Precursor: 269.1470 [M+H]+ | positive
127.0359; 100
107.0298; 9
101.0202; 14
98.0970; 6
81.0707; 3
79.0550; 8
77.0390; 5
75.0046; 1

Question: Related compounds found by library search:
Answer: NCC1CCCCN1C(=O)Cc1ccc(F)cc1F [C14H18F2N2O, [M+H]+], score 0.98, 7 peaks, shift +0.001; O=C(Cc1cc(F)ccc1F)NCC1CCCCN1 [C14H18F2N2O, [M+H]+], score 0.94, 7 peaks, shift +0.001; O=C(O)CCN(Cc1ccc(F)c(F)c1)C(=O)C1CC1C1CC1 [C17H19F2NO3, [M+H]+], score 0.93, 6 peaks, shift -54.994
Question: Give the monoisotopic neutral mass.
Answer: 268.1387
Question: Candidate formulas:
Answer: C11H19F3N2O2 (-0.5 ppm), C14H18F2N2O (+3.7 ppm), C8H21ClN6O2 (-6.4 ppm); 17 CHNOPSFCl formulas within 10 ppm
Question: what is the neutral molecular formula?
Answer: C14H18F2N2O
Question: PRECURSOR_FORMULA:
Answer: C14H19F2N2O+
Question: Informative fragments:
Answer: 77.0390 = phenyl
Question: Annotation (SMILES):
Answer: NCC1CCCCN1C(=O)Cc1ccc(F)c(F)c1
Question: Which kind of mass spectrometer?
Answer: Bruker timsTOF Pro 2
Question: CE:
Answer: 60 eV
